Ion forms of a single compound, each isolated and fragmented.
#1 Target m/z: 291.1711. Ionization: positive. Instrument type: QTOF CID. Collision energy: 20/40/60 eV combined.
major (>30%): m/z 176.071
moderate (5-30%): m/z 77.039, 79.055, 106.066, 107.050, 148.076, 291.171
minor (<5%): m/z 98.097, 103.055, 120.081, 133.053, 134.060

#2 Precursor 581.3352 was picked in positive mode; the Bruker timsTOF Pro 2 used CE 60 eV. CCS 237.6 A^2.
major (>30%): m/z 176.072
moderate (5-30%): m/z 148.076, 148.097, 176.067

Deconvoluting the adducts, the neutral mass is 290.1638 from 291.1711 as [M+H]+; 290.1640 from 581.3352 as [2M+H]+.
Q: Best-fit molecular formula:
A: C16H22N2O3
Q: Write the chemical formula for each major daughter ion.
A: from the [2M+H]+ precursor, 176.072 C10H10NO2+, 148.076 C9H10NO+
Q: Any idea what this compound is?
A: N-[5-(2,6-dimethylmorpholine-4-carbonyl)-2-methylphenyl]acetamide
Q: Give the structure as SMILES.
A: CC(=O)Nc1cc(C(=O)N2CC(C)OC(C)C2)ccc1C
